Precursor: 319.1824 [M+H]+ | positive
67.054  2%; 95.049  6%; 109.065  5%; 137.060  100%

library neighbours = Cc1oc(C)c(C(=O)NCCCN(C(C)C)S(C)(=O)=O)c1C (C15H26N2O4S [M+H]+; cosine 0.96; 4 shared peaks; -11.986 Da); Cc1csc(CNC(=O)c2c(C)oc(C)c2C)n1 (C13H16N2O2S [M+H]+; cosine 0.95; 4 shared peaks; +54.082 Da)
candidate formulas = C9H25F2N6O2P (+2.1 ppm), C18H23FN2O2 (+2.4 ppm), C8H24F2N8OS (-3.3 ppm), C8H21F3N8O2 (+3.7 ppm); 25 CHNOPSFCl formulas within 10 ppm
formula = C18H23FN2O2
fragments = 137.060 C8H9O2+, 109.065 C7H9O+, 95.049 C6H7O+
smiles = Cc1oc(C)c(C(=O)NCC(c2cccc(F)c2)N(C)C)c1C
instrument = Bruker timsTOF Pro 2
collision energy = 40 eV
ccs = 179.3
